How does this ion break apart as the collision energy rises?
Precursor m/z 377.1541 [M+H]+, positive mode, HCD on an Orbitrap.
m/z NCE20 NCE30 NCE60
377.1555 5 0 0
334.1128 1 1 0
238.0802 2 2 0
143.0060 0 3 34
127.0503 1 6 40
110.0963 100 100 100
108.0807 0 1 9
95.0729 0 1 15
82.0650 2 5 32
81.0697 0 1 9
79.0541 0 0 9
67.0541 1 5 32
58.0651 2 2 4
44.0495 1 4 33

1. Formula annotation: C19H22ClFN4O
2. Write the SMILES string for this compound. CN1CC2C(C1)C2CN(Cc1ccc(F)c(Cl)c1)C(=O)c1cn(C)cn1
